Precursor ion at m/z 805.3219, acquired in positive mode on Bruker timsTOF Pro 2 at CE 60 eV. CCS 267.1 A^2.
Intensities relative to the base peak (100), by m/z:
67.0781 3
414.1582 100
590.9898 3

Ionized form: [2M+Na]+
Neutral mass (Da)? 391.1678
Molecular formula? C18H25N5O3S
